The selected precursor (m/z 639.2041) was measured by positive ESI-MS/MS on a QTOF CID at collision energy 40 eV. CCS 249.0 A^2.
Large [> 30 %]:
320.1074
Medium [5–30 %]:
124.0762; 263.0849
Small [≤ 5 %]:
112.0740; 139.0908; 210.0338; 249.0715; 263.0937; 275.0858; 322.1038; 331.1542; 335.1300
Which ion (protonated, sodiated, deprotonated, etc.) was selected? [2M+H]+
What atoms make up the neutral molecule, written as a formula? C15H17N3O3S
Identify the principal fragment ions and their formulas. 263.0849 C13H15N2O2S+; 124.0762 C7H10NO+
What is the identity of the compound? 4-{[(4aR,7aS)-5-oxo-octahydro-1H-pyrrolo[3,4-b]pyridin-1-yl]sulfonyl}-2-methylbenzonitrile
Report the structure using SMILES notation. Cc1cc(S(=O)(=O)N2CCCC3C(=O)NCC32)ccc1C#N
